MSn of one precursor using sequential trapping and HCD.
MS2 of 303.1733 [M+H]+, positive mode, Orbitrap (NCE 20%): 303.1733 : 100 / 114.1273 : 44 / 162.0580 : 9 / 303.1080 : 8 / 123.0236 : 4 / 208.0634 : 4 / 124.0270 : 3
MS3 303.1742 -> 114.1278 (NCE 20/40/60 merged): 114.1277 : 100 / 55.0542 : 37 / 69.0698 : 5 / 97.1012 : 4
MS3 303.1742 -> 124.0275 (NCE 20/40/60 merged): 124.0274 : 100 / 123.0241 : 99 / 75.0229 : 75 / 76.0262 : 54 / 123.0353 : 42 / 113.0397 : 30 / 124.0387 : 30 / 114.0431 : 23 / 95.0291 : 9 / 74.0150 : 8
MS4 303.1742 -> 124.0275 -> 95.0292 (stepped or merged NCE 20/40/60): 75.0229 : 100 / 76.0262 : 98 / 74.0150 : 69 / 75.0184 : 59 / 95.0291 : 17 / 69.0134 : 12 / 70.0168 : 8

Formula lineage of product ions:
C14H27N2O3S+ -(C7H11NO3S)-> C7H16N+
{"formula": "C14H26N2O3S", "smiles": "S(C)(=O)(=O)N1CCCC(C(=O)N2CC(C)CC(C)C2)C1"}
